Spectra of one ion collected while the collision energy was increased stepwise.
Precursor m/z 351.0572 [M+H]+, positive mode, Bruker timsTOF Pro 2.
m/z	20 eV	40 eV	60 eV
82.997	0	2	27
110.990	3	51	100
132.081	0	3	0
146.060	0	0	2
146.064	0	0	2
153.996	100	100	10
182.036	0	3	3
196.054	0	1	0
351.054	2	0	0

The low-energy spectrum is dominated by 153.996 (C6H4NO2S+), the high-energy spectrum by 110.990 (C5H3OS+).
Q: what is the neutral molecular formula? C16H15ClN2O3S. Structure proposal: O=C(N)c1ccc(C(=O)N2CCCc3c(Cl)ccc(OC)c32)s1.
